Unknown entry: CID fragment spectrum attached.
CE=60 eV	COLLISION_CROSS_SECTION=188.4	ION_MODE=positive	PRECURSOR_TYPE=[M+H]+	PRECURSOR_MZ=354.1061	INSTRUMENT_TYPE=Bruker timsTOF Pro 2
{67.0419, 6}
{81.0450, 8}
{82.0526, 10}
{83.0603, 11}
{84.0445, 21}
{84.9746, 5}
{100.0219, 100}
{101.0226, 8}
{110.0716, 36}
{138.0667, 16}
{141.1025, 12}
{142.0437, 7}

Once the [M+H]+ adduct is accounted for, M = 354.1061 - 1.0073 = 353.0988 Da.
Of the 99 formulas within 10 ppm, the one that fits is C14H19N5O2S2 (+2.3 ppm, RDBE 8).
How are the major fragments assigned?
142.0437 C5H8N3S+, loss of C9H12N2O2S
141.1025 C7H13N2O+, loss of C7H7N3OS2
83.0603 C4H7N2+, loss of C10H13N3O2S2
82.0526 C4H6N2+, loss of C10H14N3O2S2
81.0450 C4H5N2+, loss of C10H15N3O2S2
Substructures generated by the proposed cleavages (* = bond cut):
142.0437 *c1nnc(NC2CC2)s1
141.1025 *Nc1cc(C(C)(C)C)no1
Annotated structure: N-(3-tert-butyl-1,2-oxazol-5-yl)-2-{[5-(cyclopropylamino)-1,3,4-thiadiazol-2-yl]sulfanyl}acetamide (C14H19N5O2S2), C1CC1Nc1nnc(SCC(=O)Nc2cc(C(C)(C)C)no2)s1
Exact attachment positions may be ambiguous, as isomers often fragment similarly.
